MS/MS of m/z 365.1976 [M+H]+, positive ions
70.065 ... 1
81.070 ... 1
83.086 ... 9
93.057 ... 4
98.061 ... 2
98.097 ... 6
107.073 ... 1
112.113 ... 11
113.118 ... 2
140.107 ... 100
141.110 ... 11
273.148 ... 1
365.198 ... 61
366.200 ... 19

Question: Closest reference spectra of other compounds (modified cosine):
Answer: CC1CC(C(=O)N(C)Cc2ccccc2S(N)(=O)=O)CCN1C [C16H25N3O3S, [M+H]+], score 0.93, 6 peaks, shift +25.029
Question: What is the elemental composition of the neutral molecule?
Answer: C21H24N4O2
Question: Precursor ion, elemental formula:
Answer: C21H25N4O2+
Question: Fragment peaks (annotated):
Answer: 112.113 C7H14N+, 98.097 C6H12N+, 83.086 C6H11+
Question: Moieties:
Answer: tertiary amine; benzene ring; pyridine; piperidine
Question: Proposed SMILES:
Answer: CC1CC(c2nc(-c3ccc(OCc4cccnc4)cc3)no2)CCN1C
Question: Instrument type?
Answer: Bruker timsTOF Pro 2
Question: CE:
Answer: stepped 20/40/60 eV
Question: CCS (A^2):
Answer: 198.4
